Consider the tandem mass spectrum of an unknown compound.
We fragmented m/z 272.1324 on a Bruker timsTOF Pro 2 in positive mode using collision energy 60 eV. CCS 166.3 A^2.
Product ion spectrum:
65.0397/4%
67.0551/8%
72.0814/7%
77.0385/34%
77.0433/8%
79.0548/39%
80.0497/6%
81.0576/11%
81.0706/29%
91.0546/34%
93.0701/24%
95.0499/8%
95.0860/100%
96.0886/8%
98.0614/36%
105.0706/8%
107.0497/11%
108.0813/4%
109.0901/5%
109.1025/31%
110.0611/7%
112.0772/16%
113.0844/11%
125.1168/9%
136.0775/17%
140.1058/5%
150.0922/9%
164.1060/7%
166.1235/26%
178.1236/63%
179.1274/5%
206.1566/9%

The [M+H]+ assignment implies a neutral mass of 272.1324 - 1.0073 = 271.1251 Da.
10 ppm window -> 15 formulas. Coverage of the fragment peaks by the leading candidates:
C11H15F2N5O +2.4 ppm, 94%
C13H21NO3S +3.4 ppm, 94%
C11H18FN5S -5.8 ppm, 86%
C14H14FN5 +6.6 ppm, 81%
The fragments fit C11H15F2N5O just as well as C13H21NO3S, but the true formula is C13H21NO3S (+3.4 ppm, RDBE 4).
Breaking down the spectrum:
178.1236 C11H16NO+, loss of C2H6O2S
109.1025 C8H13+, loss of C5H9NO3S
98.0614 C5H8NO+, loss of C8H14O2S
95.0860 C7H11+, loss of C6H11NO3S
91.0546 C7H7+, loss of C6H15NO3S
81.0706 C6H9+, loss of C7H13NO3S
79.0548 C6H7+, loss of C7H15NO3S
Interpreted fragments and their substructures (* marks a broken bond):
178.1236 *C(*)N(C)C(=O)CC1CC2CCC1C2
109.1025 *CC1CC2CCC1C2
95.0860 *C1CC2CCC1C2
81.0706 *CC1CCC(*)C1
Match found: C13H21NO3S / C1(N(C)C(=O)CC2CC3CCC2C3)CS(=O)(=O)C1
